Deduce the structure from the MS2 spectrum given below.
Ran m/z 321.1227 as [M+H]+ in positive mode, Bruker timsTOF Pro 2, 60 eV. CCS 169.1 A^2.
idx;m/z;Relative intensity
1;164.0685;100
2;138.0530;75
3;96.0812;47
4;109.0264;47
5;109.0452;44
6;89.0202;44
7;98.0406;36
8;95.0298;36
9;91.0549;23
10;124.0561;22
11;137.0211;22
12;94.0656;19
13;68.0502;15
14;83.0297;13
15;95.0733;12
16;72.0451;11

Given [M+H]+, one obtains M = 321.1227 - 1.0073 = 320.1154 Da.
Taking C14H16F4N2O2 from the 58 candidates at 10 ppm (+2.0 ppm error, RDBE 6).
Diagnostic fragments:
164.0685 C7H9F3N+, loss of C7H8FNO2
138.0530 C5H7F3N+, loss of C9H10FNO2
109.0452 C7H6F+, loss of C7H11F3N2O2; fluorobenzyl
109.0264 C4H4F3+, loss of C10H13FN2O2
89.0202 C4H3F2+, loss of C10H14F2N2O2
Fragment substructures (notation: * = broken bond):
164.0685 *CCN1CC(*)C(C(F)(F)F)C1
138.0530 *C1CN(*)CC1C(F)(F)F
Compound: NC(=O)C1CN(CCOc2ccc(F)cc2)CC1C(F)(F)F; Formula: C14H16F4N2O2
